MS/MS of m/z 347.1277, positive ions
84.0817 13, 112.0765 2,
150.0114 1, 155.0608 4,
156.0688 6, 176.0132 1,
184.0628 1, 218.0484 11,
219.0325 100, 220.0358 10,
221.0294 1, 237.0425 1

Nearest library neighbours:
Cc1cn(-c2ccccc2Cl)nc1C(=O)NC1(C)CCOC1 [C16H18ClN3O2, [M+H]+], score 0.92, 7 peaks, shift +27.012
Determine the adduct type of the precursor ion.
[M+H]+
Give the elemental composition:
C17H19ClN4O2
Present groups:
amide; lactam; benzene ring; pyrazole; aryl chloride
Elucidated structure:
Cc1cc(C(=O)NC2CCCCNC2=O)nn1-c1ccccc1Cl
Which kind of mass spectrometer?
Bruker timsTOF Pro 2
Which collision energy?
40 eV
CCS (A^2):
255.0
